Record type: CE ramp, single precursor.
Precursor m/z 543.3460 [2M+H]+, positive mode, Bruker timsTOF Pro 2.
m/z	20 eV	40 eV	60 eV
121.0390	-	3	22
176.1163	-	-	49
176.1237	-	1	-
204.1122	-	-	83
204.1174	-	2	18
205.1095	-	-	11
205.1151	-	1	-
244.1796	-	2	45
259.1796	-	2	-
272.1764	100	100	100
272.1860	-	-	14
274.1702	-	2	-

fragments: 272.1764 C16H22N3O+; 244.1796 C15H22N3+; 204.1122 C11H14N3O+; 176.1163 C10H14N3+; 121.0390 C6H5N2O+
formula: C16H21N3O
smiles: C1C2CC1N(C(=O)c1ccnc(NC3CCCC3)c1)C2
name: 4-{2-azabicyclo[2.1.1]hexane-2-carbonyl}-N-cyclopentylpyridin-2-amine
